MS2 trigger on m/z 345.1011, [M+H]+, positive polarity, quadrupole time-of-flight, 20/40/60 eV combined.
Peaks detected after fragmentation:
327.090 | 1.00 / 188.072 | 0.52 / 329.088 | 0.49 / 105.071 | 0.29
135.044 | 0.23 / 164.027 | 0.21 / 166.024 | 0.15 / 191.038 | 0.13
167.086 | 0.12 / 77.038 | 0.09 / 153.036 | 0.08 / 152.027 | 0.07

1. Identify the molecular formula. C18H17ClN2O3
2. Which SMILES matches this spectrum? COc1ccccc1-c1cnc(CNc2cc(CO)ccc2Cl)o1
